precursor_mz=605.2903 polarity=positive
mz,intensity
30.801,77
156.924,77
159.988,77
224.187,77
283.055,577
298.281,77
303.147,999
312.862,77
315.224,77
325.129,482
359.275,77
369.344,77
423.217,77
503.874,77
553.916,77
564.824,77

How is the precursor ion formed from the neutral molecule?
[2M+H]+
Elemental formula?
C12H22N4O3S
Best-matching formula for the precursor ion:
C24H45N8O6S2+
Which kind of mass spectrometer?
Bruker timsTOF Pro 2
Which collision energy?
20 eV
CCS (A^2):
228.4
